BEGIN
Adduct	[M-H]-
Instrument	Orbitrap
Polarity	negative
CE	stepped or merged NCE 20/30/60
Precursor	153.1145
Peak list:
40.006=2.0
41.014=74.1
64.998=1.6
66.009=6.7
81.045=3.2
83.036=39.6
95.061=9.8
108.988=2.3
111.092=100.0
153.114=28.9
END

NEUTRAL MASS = 154.1218
FORMULA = C7H14N4
NAME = Guancydine
SMILES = CCC(C)(C)N=C(N)NC#N
